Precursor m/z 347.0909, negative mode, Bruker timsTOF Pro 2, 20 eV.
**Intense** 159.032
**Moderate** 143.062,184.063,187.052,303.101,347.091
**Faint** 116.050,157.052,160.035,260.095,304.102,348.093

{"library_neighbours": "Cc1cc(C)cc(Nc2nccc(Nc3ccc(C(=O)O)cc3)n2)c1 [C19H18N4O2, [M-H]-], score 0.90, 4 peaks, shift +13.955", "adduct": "[M-H]-", "neutral_mass": "348.0971", "candidate_formulas": "C17H12N6O3 (+3.1 ppm), C9H22ClN4O6P (+4.7 ppm), C13H18ClFN4O4 (-5.4 ppm), C22H14F2O2 (+5.7 ppm); 106 CHNOPSFCl formulas within 10 ppm", "formula": "C17H12N6O3", "precursor_ion": "C17H11N6O3-", "fragments": "303.101 C16H11N6O-, 187.052 C10H7N2O2-, 159.032 C7H3N4O-", "smiles": "O=C(O)c1cc(C(=O)Nc2ccc3[nH]nnc3c2)n(-c2ccccc2)n1"}
